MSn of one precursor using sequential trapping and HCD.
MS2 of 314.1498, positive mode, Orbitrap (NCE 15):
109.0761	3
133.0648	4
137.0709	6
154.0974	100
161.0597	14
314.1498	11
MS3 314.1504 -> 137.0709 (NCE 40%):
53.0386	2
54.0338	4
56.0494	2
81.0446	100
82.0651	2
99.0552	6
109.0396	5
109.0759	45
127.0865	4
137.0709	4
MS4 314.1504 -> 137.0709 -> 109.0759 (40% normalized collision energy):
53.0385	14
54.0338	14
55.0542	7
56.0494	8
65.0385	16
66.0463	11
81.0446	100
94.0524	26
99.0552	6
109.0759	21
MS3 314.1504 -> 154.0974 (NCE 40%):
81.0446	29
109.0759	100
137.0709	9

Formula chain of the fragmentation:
C17H20N3O3+ -(C10H11NO2)-> C7H9N2O+ -(CO)-> C6H9N2+
C17H20N3O3+ -(C10H8O2)-> C7H12N3O+
- Precursor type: [M+H]+
- Formula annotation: C17H19N3O3
- Molecular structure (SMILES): CCn1ccc(CC(=O)NC2CC(C(=O)O)c3ccccc32)n1
